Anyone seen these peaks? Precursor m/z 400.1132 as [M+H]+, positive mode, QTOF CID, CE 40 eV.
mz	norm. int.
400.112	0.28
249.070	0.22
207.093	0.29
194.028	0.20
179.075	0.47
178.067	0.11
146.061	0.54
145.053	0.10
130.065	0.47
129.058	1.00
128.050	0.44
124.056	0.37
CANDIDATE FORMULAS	C20H18FN3O3S (+1.6 ppm), C15H27ClNO5PS (+5.8 ppm), C15H22ClF3N3O2P (-7.8 ppm), C17H22ClN3O4S (+9.9 ppm); 169 CHNOPSFCl formulas within 10 ppm
FORMULA	C20H18FN3O3S
FRAGMENTS	207.093 C11H12FN2O+; 194.028 C9H8NO2S+; 178.067 C10H9FNO+; 130.065 C9H8N+; 129.058 C9H7N+; 124.056 C7H7FN+
GROUPS	lactam; sulfonamide; benzene ring; pyridine; aryl fluoride
NAME	N-[1-(2-fluorophenyl)-2-oxopyrrolidin-3-yl]-N-methylisoquinoline-5-sulfonamide
SMILES	CN(C1CCN(c2ccccc2F)C1=O)S(=O)(=O)c1cccc2cnccc12
